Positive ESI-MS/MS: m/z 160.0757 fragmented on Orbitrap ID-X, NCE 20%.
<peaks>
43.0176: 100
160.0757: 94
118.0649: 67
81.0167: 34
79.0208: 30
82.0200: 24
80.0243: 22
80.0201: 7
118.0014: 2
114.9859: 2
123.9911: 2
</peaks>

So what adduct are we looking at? [M+H]+. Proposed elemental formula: C10H9NO. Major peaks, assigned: 118.0649 C8H8N+, 43.0176 C2H3O+. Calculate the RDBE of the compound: 7. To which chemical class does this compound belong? Indoles and derivatives. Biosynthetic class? Alkaloids; Tryptophan alkaloids; Simple indole alkaloids. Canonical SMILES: CC(=O)c1c[nH]c2ccccc12. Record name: 3-Acetylindole.
